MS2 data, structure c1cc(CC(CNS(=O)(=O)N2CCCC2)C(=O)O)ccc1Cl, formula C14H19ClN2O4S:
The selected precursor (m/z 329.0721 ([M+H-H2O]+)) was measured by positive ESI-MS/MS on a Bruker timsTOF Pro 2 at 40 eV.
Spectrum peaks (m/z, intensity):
strong (>30%): 115.054 116.063 151.032
medium (5-30%): 70.066 134.025 134.027 179.025
weak (<5%): 93.995 109.991 152.030
